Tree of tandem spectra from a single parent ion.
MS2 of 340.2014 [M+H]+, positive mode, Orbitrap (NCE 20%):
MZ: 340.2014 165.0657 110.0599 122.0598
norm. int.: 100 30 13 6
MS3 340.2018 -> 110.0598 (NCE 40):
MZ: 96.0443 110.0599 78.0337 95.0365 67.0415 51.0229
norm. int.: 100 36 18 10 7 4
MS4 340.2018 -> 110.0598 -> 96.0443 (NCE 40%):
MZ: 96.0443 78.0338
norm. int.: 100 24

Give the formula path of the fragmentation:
C20H26N3O2+ -(C14H18N2O)-> C6H8NO+ -(CH2)-> C5H6NO+
1. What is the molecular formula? C20H25N3O2
2. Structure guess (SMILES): COc1ccc(CNC(=O)NC2CCC(c3ccccc3)CC2)cn1
